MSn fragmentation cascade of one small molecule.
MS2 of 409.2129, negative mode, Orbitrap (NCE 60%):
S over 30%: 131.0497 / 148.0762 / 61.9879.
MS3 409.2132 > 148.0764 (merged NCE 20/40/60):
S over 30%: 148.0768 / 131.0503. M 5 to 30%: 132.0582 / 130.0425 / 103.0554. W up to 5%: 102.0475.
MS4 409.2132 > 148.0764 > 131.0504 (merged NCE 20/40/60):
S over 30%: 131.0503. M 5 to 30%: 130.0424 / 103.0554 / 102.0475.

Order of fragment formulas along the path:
C24H29N2O4- -(C15H19NO3)-> C9H10NO- -(H3N)-> C9H7O-
State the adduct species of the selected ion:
[M-H]-
What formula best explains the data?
C24H30N2O4
Q: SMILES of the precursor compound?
CCOc1ccc(C2(CNC(=O)NC3CCc4c(O)cccc43)CCOCC2)cc1
